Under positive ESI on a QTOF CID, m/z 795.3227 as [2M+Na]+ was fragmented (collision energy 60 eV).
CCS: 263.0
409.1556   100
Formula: C21H26N2O3S
